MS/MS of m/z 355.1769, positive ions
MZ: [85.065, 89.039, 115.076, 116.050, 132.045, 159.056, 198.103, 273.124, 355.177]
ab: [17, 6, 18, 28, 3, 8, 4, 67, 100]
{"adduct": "[M+H]+", "candidate_formulas": "C19H22N4O3 (+1.2 ppm), C11H27ClN8OS (-5.9 ppm), C17H32Cl2O3 (-9.1 ppm); 53 CHNOPSFCl formulas within 10 ppm", "formula": "C19H22N4O3", "precursor_ion": "C19H23N4O3+", "smiles": "COC1(c2nc(-c3cccc(Cn4ccnc4C)c3)no2)CCOCC1", "instrument": "Bruker timsTOF Pro 2", "collision_energy": "stepped 20/40/60 eV", "ccs": "196.9"}
